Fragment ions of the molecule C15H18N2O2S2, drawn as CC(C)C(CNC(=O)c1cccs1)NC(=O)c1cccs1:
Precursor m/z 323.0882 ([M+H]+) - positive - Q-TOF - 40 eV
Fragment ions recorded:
strong (>30%): 110.9905
medium (5-30%): 195.0955 196.0832
weak (<5%): 110.0067 127.0332 128.0170
CCS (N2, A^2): 175.4
